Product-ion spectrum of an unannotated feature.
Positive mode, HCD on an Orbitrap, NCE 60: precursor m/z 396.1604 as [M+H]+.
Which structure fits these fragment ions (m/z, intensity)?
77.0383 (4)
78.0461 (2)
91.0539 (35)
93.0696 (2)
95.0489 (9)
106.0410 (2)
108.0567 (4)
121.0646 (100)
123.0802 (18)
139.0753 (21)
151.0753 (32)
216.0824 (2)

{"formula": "C23H22FNO4", "smiles": "C(c1cc(OC)ccc1OC)N(C(C)=O)c1cc(F)ccc1Oc1ccccc1"}
